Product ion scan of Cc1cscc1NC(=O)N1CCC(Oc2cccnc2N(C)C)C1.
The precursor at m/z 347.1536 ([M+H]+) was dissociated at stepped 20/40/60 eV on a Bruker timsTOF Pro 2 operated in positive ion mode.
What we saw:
347.1545:100 [C17H23N4O2S+]|234.1241:38 [C12H16N3O2+]|219.1007:23 [C11H13N3O2+]|208.1448:19 [C11H18N3O+]|163.0869:4 [C9H11N2O+]|149.0712:9 [C8H9N2O+]|
148.0640:6 [C8H8N2O+]|140.0170:24 [C6H6NOS+]|139.0871:71 [C7H11N2O+]|137.0714:7 [C7H9N2O+]|135.0557:3 [C7H7N2O+]|124.0635:29 [C6H8N2O+]|
123.0556:3 [C6H7N2O+]|122.0476:3 [C6H6N2O+]|121.0416:4|112.0218:3 [C5H6NS+]|96.0448:11 [C5H6NO+]|95.0370:6|
70.0651:9 [C4H8N+]
CCS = 176.1
